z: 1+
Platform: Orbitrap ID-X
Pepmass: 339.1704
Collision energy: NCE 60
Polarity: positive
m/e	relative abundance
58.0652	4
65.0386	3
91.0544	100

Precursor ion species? [M+H]+. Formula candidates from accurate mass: C11H24FN6O3P (-0.1 ppm), C20H22N2O3 (+0.2 ppm), C10H20F2N8O3 (+1.4 ppm), C13H28ClN4O2P (-2.1 ppm), C15H25F3N2OS (-2.5 ppm); 22 CHNOPSFCl formulas within 5 ppm. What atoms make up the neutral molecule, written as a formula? C20H22N2O3. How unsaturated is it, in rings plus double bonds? 11. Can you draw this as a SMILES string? CCOc1ccc(N2C(=O)CC(N(C)Cc3ccccc3)C2=O)cc1.
